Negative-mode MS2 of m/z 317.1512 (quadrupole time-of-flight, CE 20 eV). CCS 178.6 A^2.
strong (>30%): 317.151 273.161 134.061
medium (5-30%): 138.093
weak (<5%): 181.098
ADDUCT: [M-H]-
NEUTRAL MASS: 318.1580
CANDIDATE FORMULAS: C17H22N2O4 (+1.6 ppm), C15H27FN2S2 (-4.7 ppm), C11H23N6O3P (+4.9 ppm), C12H22F4N2O3 (+5.7 ppm); 33 CHNOPSFCl formulas within 10 ppm
FORMULA: C17H22N2O4
FRAGMENTS: 273.161 C16H21N2O2-, 138.093 C8H12NO-, 134.061 C8H8NO-
NEUTRAL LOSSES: CO2 (carbon dioxide) to 273.161
RDBE: 8
SMILES: Cc1ccccc1C(=O)NC1CCN(C(C(=O)O)C(C)C)C1=O
NAME: 3-methyl-2-[3-(2-methylbenzamido)-2-oxopyrrolidin-1-yl]butanoic acid
